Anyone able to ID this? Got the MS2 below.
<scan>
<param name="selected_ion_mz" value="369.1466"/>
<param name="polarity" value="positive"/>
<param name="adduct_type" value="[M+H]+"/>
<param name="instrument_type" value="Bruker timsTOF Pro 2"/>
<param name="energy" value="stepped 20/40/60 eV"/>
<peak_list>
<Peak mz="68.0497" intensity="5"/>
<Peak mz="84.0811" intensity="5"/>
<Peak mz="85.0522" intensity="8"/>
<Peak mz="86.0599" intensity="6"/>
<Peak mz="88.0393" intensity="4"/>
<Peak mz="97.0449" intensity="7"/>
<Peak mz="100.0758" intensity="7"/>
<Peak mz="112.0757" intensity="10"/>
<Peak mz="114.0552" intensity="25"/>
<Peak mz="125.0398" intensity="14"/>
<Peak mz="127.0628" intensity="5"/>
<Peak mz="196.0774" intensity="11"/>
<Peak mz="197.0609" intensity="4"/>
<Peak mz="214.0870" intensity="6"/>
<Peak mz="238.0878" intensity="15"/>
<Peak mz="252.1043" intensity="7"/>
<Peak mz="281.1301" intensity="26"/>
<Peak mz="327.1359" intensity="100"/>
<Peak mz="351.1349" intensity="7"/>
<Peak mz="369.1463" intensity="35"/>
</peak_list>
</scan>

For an [M+H]+ ion, the uncharged species has mass 369.1466 - 1.0073 = 368.1393 Da.
Mass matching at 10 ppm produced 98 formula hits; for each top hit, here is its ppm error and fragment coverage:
C10H21FN8O4S +0.7 ppm, 100%
C18H17FN6O2 -1.0 ppm, 92%
C17H21FN2O6 +2.6 ppm, 100%
C14H26Cl2N4O3 +3.1 ppm, 92%
Parsimony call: C17H21FN2O6 (+2.6 ppm, RDBE 8) beats C10H21FN8O4S, which covers the fragments equally but needs more heteroatom kinds.
Fragment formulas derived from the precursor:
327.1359 C15H20FN2O5+, loss of ketene (C2H2O)
281.1301 C14H18FN2O3+, loss of C3H4O3
238.0878 C12H13FNO3+, loss of C5H9NO3
125.0398 C7H6FO+, loss of C10H16N2O5
114.0552 C5H8NO2+, loss of C12H14FNO4
Matched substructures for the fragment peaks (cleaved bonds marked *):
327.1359 *N(CC(=O)O)CC1CN(C(=O)COc2ccccc2F)CCO1
281.1301 *CN(*)CC1CN(C(=O)COc2ccccc2F)CCO1
238.0878 *C1CN(C(=O)COc2ccccc2F)CCO1
125.0398 *COc1ccccc1F
This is 2-[N-({4-[2-(2-fluorophenoxy)acetyl]morpholin-2-yl}methyl)acetamido]acetic acid (C17H21FN2O6): CC(=O)N(CC(=O)O)CC1CN(C(=O)COc2ccccc2F)CCO1
